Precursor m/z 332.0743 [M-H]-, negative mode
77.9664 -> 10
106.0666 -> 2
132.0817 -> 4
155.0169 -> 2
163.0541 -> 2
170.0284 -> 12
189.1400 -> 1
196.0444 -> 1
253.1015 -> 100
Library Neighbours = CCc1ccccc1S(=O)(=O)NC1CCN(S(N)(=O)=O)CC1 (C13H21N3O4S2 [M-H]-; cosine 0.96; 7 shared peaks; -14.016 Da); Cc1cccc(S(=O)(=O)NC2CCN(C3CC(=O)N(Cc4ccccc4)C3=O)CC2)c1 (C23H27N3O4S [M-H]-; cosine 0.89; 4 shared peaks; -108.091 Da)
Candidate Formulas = C15H16ClN5S (+0.2 ppm), C12H19N3O4S2 (-0.4 ppm), C18H9F2N5 (-3.1 ppm), C15H13ClFN5O (+6.9 ppm); 77 CHNOPSFCl formulas within 10 ppm
Formula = C12H19N3O4S2
Fragments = 253.1015 C12H17N2O2S-; 170.0284 C7H8NO2S-; 77.9664 NO2S-
Smiles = Cc1ccc(S(=O)(=O)NC2CCN(S(N)(=O)=O)CC2)cc1
Instrument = Bruker timsTOF Pro 2
Collision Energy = 40 eV
Ccs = 173.8
